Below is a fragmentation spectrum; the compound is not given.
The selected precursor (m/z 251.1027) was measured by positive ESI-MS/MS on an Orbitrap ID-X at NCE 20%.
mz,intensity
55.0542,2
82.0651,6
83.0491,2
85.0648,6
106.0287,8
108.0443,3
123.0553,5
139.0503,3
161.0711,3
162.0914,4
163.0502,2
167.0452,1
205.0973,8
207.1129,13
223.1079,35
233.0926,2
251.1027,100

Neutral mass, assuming [M+H]+: 251.1027 - 1.0073 = 250.0954 Da.
5 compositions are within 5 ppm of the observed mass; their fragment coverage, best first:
C12H14N2O4 +0.3 ppm, 100%
C10H16F2N2OS +1.1 ppm, 58%
C7H15ClN6O2 +3.7 ppm, 18%
C9H15FN2O5 -4.3 ppm, 16%
C12H20ClFS -1.6 ppm, 2%
C12H14N2O4 explains m/z 207.1129 as C11H15N2O2+, a fragment for which C10H16F2N2OS has no subformula.
Top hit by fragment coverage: C12H14N2O4 [+0.3 ppm, RDBE 7]
Fragment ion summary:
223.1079 C11H15N2O3+, loss of carbon monoxide (CO)
207.1129 C11H15N2O2+, loss of carbon dioxide (CO2)
205.0973 C11H13N2O2+, loss of formic acid (or H2O + CO) (CH2O2)
123.0553 C6H7N2O+, loss of C6H8O3
106.0287 C6H4NO+, loss of C6H11NO3
85.0648 C5H9O+, loss of C7H6N2O3
82.0651 C5H8N+, loss of C7H7NO4
Hence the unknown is O=C(NCC1CCCO1)c1ccnc(C(=O)O)c1, corresponding to C12H14N2O4.
